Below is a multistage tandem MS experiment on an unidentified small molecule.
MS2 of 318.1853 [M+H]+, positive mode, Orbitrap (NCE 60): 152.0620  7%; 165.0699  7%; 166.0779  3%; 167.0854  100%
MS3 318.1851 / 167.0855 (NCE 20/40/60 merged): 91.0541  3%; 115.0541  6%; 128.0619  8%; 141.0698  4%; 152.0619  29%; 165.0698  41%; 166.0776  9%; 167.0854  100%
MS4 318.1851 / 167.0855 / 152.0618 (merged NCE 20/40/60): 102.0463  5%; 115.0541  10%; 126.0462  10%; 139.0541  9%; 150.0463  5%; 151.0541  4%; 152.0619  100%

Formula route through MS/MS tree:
C22H24NO+, minus C9H13NO gives C13H11+, minus CH3 gives C12H8+
Q: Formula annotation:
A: C22H23NO
Q: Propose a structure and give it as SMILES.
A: CC(NCc1ccc(-c2ccccc2)cc1)C(O)c1ccccc1
Q: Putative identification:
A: 2-[([1,1'-biphenyl]-4-ylmethyl)amino]-1-phenyl-1-propanol
